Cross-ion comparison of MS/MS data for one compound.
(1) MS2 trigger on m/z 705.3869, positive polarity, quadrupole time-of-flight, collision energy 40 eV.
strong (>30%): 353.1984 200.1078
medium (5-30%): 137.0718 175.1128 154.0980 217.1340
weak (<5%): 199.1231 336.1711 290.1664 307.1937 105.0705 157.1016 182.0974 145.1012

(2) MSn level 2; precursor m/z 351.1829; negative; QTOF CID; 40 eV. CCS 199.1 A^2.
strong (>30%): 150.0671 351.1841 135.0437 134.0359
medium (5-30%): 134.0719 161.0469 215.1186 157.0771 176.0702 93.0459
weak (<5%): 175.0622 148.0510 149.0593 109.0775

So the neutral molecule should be 352.1898 from 705.3869 as [2M+H]+; 352.1902 from 351.1829 as [M-H]-.
FORMULA	C20H24N4O2
FRAGMENTS	from the [2M+H]+ precursor, 353.1984 C20H25N4O2+, 217.1340 C13H17N2O+, 199.1231 C13H15N2+, 175.1128 C12H15O+, 137.0718 C7H9N2O+
SMILES	Cc1ccc(C2(c3noc(-c4cc(C(C)C)[nH]n4)n3)CCOCC2)cc1
